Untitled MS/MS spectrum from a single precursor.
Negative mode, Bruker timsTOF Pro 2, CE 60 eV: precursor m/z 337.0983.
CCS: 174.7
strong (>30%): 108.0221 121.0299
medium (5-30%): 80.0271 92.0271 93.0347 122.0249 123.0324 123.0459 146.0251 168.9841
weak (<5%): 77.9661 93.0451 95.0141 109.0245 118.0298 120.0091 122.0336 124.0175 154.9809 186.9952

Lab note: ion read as [M-H]-, so M = 337.0983 + 1.0073 = 338.1056 Da.
Of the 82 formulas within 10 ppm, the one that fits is C14H18N4O4S (+2.1 ppm, RDBE 8).
Interpreting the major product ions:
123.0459 C7H7O2-, loss of C7H10N4O2S
121.0299 C7H5O2-, loss of C7H12N4O2S
93.0451 C5H5N2-, loss of C9H12N2O4S
93.0347 C6H5O-, loss of C8H12N4O3S
92.0271 C4H2N3-, loss of C10H15NO4S
80.0271 C3H2N3-, loss of C11H15NO4S
77.9661 NO2S-, loss of C14H17N3O2
Portions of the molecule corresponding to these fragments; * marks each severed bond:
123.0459 *c1c(O)cccc1OC
121.0299 *c1c(O)cccc1OC
93.0347 *c1cccc(O)c1*
80.0271 *Cc1cn(*)nn1
Assigned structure COc1cccc(O)c1S(=O)(=O)NCc1cn(C2CCC2)nn1; molecular formula C14H18N4O4S.
